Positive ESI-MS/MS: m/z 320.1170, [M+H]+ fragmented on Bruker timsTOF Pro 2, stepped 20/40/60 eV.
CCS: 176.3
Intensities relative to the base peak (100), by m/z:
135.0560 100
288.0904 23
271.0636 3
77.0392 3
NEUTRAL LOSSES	CH4O (methanol) to 288.0904
FORMULA	C16H18ClN3O2
SMILES	COC(CNC(=O)c1n[nH]c2c1CCC2)c1cccc(Cl)c1
